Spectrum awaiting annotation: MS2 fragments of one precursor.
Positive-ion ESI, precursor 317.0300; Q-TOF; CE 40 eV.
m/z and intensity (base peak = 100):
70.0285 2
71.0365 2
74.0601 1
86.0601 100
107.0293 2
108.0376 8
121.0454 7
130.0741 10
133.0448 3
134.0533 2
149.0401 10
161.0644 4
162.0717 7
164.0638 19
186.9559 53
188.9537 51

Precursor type [M+H-CH3OH]+; M(neutral) = 317.0300 + 31.0189 = 348.0489 Da.
Allowing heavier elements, C13H18BrFN2O3 fits at +1.3 ppm (RDBE 5).
Explaining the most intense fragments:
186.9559 C7H5BrF+, loss of C5H10N2O2
162.0717 C10H9FN+, loss of C2H6BrNO2
130.0741 C5H10N2O2+, loss of C7H5BrF
108.0376 C7H5F+, loss of C5H10BrN2O2
86.0601 C4H8NO+, loss of C8H7BrFNO
For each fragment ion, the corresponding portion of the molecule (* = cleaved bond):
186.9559 *Cc1cc(Br)ccc1F
108.0376 *Cc1cc(*)ccc1F
The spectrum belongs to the C13H18BrFN2O3 compound COC(CN(CC(N)=O)Cc1cc(Br)ccc1F)OC.
